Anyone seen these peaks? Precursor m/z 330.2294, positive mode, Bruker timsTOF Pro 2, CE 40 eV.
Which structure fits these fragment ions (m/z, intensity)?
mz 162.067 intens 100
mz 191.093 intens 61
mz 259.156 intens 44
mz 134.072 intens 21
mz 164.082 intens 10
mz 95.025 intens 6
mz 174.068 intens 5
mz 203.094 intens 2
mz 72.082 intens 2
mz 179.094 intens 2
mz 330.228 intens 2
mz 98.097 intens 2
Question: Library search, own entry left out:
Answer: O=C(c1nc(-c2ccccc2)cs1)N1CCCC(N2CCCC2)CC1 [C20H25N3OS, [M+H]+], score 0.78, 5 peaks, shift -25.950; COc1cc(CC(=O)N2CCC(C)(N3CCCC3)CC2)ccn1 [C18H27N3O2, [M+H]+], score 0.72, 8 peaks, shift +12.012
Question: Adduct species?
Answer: [M+H]+
Question: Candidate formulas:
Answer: C10H29ClFN9 (+0.8 ppm), C18H27N5O (+1.7 ppm), C16H32N3O2P (-3.3 ppm); 11 CHNOPSFCl formulas within 10 ppm
Question: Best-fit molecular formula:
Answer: C18H27N5O
Question: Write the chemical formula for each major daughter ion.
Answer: 259.156 C14H19N4O+, 191.093 C9H11N4O+, 164.082 C8H10N3O+, 162.067 C8H8N3O+, 134.072 C7H8N3+
Question: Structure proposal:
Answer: c1(C2CC2)ncc(C(=O)N2CCC(C)(N3CCCC3)CC2)c(N)n1
